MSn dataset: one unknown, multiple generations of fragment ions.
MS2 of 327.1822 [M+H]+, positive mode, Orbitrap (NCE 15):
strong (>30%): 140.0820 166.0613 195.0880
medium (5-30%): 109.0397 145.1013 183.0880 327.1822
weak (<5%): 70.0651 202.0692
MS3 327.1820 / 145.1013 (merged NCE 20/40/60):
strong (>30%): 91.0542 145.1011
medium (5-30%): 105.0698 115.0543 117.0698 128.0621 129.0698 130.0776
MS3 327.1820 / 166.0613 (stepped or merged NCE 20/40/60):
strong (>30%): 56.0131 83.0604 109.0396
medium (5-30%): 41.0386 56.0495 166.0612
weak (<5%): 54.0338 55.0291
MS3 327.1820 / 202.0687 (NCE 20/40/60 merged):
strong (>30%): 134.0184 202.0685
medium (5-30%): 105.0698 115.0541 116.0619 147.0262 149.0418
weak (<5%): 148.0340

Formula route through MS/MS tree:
C18H23N4O2+, minus C7H10N4O2 gives C11H13+
C18H23N4O2+, minus C11H15N gives C7H8N3O2+
- Based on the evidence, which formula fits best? C18H22N4O2
- Structure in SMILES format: CC1(C)CN(C(=O)NCc2nc(C3CC3)no2)C1c1ccccc1
